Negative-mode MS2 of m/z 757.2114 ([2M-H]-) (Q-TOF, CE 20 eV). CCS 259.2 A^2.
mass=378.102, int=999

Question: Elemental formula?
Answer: C18H21NO6S
